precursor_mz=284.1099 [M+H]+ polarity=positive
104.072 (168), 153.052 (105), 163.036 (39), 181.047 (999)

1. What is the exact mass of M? 283.1020
2. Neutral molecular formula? C14H15F2NO3
3. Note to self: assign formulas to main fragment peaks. 181.047 C10H7F2O+, 153.052 C9H7F2+, 104.072 C4H10NO2+
4. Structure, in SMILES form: C(C)(C(=O)O)N(C)C(=O)C1CC1c1ccc(F)cc1F
5. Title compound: 2-{1-[2-(2,4-difluorophenyl)cyclopropyl]-N-methylformamido}propanoic acid
6. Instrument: Bruker timsTOF Pro 2
7. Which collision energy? 20 eV
8. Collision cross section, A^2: 161.8
